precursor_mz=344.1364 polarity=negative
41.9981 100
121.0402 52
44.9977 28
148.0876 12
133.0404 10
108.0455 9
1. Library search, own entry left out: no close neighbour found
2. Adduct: [M+HCOO]-
3. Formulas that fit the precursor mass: C15H17N5O2 (-0.1 ppm), C7H19ClFN9O (-1.1 ppm), C9H23Cl2N7 (-3.3 ppm), C14H21NO6 (+4.4 ppm); 12 CHNOPSFCl formulas within 5 ppm
4. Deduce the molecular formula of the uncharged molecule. C15H17N5O2
5. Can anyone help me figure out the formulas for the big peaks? 148.0876 C8H10N3-, 133.0404 C7H5N2O-, 121.0402 C6H5N2O-, 108.0455 C6H6NO-, 41.9981 CNO-
6. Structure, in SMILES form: NC(=O)c1ccc(C(=O)N2CCCC(c3ncc[nH]3)C2)cn1
7. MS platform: Orbitrap ID-X
8. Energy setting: NCE 60
